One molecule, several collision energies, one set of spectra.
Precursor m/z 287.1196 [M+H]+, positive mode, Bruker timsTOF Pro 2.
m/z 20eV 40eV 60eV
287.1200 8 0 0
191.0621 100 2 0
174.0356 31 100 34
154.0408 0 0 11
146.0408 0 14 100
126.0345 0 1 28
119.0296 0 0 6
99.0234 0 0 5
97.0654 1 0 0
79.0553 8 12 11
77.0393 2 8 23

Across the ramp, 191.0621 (C10H8FN2O+) is the base peak at the low end and 146.0408 (C9H5FN+) at the high end.
formula	C16H15FN2O2
smiles	O=C(NC1C=CC(CO)C1)c1cc(F)cc2cccnc12
